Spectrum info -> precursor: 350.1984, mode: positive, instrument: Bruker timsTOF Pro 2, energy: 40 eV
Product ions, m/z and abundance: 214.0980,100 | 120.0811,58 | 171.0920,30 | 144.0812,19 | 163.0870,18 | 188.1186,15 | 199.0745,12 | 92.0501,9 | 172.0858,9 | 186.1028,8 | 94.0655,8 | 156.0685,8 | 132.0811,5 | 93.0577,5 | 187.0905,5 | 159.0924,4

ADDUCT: [M+H]+
FORMULA: C20H23N5O
SMILES: Cc1cccc(-n2ncc(NC(=O)NC(C)Cc3cccnc3)c2C)c1
